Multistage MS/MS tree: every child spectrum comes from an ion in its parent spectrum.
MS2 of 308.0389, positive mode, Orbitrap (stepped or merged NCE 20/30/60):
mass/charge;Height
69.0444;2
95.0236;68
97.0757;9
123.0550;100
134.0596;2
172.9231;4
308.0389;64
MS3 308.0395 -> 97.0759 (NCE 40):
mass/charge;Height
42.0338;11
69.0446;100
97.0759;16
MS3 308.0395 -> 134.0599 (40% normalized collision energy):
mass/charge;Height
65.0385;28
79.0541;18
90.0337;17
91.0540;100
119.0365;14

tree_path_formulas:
C13H15BrN3O+ -(C8H6BrNO)-> C5H9N2+
C13H15BrN3O+ -(C5H7BrN2)-> C8H8NO+
1. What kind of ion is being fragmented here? [M+H]+
2. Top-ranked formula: C13H14BrN3O
3. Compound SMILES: C(=O)(Nc1ccc(Br)c(C)c1)c1cnn(CC)c1
